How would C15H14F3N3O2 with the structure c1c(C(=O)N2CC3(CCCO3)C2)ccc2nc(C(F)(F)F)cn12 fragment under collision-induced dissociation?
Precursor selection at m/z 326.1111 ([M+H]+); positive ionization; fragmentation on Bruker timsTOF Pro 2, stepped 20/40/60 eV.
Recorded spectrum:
118.0531  2 (C7H6N2+)
165.0265  4
166.0341  11 (C8H4F2N2+)
167.0418  10 (C8H5F2N2+)
174.0467  3
185.0325  18 (C8H4F3N2+)
186.0402  17 (C8H5F3N2+)
194.0529  10 (C9H6F2N3+)
195.0397  6
214.0591  6 (C9H7F3N3+)
215.0442  8 (C9H6F3N2O+)
222.0480  26
242.0544  41 (C10H7F3N3O+)
326.1128  100 (C15H15F3N3O2+)
